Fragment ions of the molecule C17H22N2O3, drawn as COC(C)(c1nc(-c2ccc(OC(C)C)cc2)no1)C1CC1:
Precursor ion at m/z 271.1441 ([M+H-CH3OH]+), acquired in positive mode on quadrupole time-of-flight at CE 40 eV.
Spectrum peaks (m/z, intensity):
81.0342[2]
93.0344[5]
95.0499[5]
133.0405[100]
160.0765[14]
161.0356[32]
173.0717[5]
185.0719[4]
203.0820[4]
Collision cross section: 173.9
